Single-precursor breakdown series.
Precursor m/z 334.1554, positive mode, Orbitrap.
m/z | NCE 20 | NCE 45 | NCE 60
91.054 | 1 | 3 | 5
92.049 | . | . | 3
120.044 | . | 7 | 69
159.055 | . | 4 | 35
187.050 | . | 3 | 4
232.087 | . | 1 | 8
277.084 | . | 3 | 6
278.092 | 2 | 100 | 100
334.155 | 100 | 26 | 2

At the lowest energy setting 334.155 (C20H20N3O2+) is the base peak; at the highest, 278.092 (C16H12N3O2+) is.
adduct	[M+H]+
fragments	278.092 C16H12N3O2+
formula	C20H19N3O2
smiles	CCCCn1c(=O)c(-c2nc3ccccc3[nH]2)c(O)c2ccccc21
